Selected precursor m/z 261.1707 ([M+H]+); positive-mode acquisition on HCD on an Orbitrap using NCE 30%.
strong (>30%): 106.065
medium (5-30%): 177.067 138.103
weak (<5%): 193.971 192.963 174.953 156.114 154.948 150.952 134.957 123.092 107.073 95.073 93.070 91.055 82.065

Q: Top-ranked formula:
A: C14H20N4O
Q: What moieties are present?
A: alcohol; pyridine
Q: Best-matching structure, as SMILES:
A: CC(C)C(O)Cc1cn(C(C)c2ccccn2)nn1
Q: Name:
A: 3-methyl-1-{1-[(1S)-1-(pyridin-2-yl)ethyl]-1H-1,2,3-triazol-4-yl}butan-2-ol
